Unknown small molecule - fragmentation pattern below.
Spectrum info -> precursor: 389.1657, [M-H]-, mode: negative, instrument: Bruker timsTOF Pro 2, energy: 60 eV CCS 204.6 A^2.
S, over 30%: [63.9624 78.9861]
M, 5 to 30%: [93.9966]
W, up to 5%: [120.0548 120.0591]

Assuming [M-H]-, subtracting the adduct gives 389.1657 + 1.0073 = 390.1730 Da for the neutral.
Candidate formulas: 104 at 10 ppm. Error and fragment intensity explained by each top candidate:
C19H26N4O3S +1.1 ppm, 100%
C16H27FN4O4S -1.9 ppm, 100%
C17H31N2O4PS -3.2 ppm, 100%
Candidate C19H26N4O3S preferred (+1.1 ppm, RDBE 9); candidates such as C16H27FN4O4S achieve the same coverage only with more heteroatom kinds.
Sub-formulas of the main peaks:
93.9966 CH4NO2S-, loss of C18H21N3O
78.9861 CH3O2S-, loss of C18H22N4O
63.9624 O2S-, loss of C19H25N4O
Substructures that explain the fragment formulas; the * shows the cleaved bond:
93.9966 *N(*)S(C)(=O)=O
78.9861 *S(C)(=O)=O
Result: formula C19H26N4O3S, SMILES c12c(cnn1C)C(C(=O)NCc1ccc(C(C)C)cc1)N(S(C)(=O)=O)CC2
